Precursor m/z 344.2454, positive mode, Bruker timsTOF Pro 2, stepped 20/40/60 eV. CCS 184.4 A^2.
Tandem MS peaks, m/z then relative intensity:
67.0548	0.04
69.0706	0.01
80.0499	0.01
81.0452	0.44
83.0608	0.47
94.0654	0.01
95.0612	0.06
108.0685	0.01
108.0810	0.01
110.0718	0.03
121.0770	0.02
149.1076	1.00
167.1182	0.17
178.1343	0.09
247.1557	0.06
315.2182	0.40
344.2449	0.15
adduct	[M+H]+
formula	C19H29N5O
smiles	Cn1nccc1C1OCCCC1CNCc1ccnn1C1CCCC1
